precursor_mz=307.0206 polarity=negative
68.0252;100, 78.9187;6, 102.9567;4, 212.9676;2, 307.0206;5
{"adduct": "[M-H]-", "neutral_mass": "308.0273", "formula": "C12H13BrN4O", "fragments": "78.9187 Br-; 68.0252 C2H2N3-", "diagnostic_ions": "78.9187 = bromide", "smiles": "CC(CNC(=O)c1cccc(Br)c1)n1cncn1", "instrument": "Orbitrap ID-X", "collision_energy": "NCE 30%"}
